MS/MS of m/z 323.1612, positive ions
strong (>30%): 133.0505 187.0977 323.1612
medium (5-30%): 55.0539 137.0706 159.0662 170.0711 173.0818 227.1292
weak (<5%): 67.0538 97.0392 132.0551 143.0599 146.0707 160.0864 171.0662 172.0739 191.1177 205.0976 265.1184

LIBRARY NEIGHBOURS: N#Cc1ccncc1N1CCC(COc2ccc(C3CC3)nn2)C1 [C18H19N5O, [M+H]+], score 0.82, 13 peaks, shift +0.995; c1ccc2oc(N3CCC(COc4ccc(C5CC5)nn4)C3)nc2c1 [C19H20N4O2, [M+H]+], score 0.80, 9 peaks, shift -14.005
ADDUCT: [M+H]+
FORMULA: C17H18N6O
FRAGMENTS: 187.0977 C10H11N4+, 159.0662 C8H7N4+, 133.0505 C6H5N4+
SMILES: N#Cc1nccnc1N1CCC(COc2ccc(C3CC3)nn2)C1
INSTRUMENT: Orbitrap ID-X
COLLISION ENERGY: NCE 20/30/60 merged
